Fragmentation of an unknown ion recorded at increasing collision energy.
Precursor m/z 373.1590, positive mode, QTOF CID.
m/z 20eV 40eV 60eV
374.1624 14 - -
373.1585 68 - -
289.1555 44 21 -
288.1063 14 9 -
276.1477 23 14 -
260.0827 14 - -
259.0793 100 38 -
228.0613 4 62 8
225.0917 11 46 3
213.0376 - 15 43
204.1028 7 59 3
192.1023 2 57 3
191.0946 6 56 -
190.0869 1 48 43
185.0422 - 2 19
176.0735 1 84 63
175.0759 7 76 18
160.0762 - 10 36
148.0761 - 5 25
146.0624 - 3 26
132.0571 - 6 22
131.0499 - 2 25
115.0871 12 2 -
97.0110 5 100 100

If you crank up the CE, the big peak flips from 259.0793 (C15H15O2S+) to 97.0110 (C5H5S+).
1. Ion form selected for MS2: [M+H]+
2. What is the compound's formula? C20H24N2O3S
3. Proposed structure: C=CCNC(=O)CN1CCc2cc(OC)c(OC)cc2C1c1cccs1
4. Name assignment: 2-[6,7-dimethoxy-1-(thiophen-2-yl)-1,2,3,4-tetrahydroisoquinolin-2-yl]-N-(prop-2-en-1-yl)acetamide
